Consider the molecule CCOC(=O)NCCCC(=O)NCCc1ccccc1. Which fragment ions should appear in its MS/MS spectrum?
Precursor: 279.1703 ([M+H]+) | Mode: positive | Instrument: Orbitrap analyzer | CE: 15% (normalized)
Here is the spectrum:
peak_mz RA
233.1292 100
190.1231 24
279.1714 17
122.0965 15
86.0600 13
158.0815 9
189.1391 6
105.0700 5
130.0500 5
